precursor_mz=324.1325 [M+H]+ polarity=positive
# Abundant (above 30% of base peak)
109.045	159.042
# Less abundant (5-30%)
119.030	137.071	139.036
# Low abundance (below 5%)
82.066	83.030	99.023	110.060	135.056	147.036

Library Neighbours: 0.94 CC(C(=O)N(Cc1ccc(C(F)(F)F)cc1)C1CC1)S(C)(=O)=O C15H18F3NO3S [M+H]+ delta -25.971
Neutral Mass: 323.1245
Formula: C16H16F3N3O
Fragments: 159.042 C8H6F3+; 139.036 C8H5F2+; 137.071 C7H9N2O+; 135.056 C7H7N2O+; 109.045 C7H6F+
Rdbe: 9
Smiles: N1CCc2ncn(Cc3cccc(C(F)(F)F)c3)c(=O)c2CC1
Name: 3-{[3-(trifluoromethyl)phenyl]methyl}-3H,4H,5H,6H,7H,8H,9H-pyrimido[4,5-d]azepin-4-one
Instrument: Bruker timsTOF Pro 2
Collision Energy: 60 eV
Ccs: 179.2
